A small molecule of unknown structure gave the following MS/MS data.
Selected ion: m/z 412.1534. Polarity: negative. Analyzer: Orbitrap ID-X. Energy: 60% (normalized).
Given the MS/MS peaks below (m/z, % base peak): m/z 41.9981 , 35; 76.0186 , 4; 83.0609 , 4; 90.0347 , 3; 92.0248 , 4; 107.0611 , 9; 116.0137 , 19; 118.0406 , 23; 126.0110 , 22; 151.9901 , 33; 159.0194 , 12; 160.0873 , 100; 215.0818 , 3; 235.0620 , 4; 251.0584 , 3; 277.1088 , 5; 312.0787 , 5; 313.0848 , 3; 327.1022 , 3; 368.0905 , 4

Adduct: [M-H]-
Precursor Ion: C21H23ClN5O2-
Diagnostic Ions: 41.9981 = cyanate
Formula: C21H24ClN5O2
Rdbe: 12
Smiles: CC(C)CNC(=O)c1ccc(NC(=O)c2cnc3c(cnn3C(C)C)c2)cc1Cl
